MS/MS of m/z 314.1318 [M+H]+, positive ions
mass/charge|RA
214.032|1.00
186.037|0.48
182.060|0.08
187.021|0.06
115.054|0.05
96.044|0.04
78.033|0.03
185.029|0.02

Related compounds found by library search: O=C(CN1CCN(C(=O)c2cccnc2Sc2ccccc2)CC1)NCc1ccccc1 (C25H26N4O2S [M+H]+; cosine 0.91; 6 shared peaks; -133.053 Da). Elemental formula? C17H19N3OS. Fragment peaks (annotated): 214.032 C12H8NOS+; 186.037 C11H8NS+; 96.044 C5H6NO+. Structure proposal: CN1CCN(C(=O)c2cccnc2Sc2ccccc2)CC1. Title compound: 1-methyl-4-{[2-(phenylsulfanyl)-3-pyridinyl]carbonyl}piperazine. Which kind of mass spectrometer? Orbitrap ID-X. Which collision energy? NCE 60%.
